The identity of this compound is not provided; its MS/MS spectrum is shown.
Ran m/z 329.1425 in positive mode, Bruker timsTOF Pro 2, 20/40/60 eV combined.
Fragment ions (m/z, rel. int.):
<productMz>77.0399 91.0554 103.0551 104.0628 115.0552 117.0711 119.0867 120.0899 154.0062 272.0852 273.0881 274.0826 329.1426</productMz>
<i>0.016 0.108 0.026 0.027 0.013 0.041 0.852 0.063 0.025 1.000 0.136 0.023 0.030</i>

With [M+H]+ as the ion type, we get M = 329.1425 - 1.0073 = 328.1352.
Accurate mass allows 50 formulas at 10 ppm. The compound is C19H21ClN2O (+3.0 ppm, 10 rings plus double bonds).
The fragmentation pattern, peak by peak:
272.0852 C16H15ClNO+, loss of C3H7N
119.0867 C9H11+, loss of C10H11ClN2O
117.0711 C9H9+, loss of C10H13ClN2O
91.0554 C7H7+, loss of C12H15ClN2O; benzyl/tropylium
Q: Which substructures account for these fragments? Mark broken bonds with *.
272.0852 *C(=O)c1ccc(NCc2c(C)cccc2C)cc1Cl
119.0867 *Cc1c(C)cccc1C
117.0711 *Cc1c(C)cccc1C
These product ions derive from Cc1cccc(C)c1CNc1ccc(C(=O)NC2CC2)c(Cl)c1, molecular formula C19H21ClN2O.
